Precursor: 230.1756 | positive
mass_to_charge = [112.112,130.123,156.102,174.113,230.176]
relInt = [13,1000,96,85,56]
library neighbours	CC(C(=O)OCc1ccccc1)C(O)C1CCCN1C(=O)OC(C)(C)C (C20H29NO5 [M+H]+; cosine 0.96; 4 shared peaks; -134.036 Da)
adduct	[M+H]+
neutral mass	229.1678
candidate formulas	C12H23NO3 (+2.3 ppm)
formula	C12H23NO3
precursor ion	C12H24NO3+
groups	alcohol, carbamate, piperidine
smiles	CCC(C)OC(=O)N1CCCCC1CCO
name	Icaridin
instrument	Orbitrap ID-X
collision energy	NCE 15
